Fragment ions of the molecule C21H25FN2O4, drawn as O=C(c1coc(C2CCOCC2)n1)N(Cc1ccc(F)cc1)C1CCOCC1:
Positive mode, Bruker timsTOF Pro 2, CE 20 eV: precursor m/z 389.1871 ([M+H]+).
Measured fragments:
109.0455	100
389.1874	22
262.1243	8
279.1345	8
305.1300	3
261.1243	3
197.0927	2
CCS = 197.8
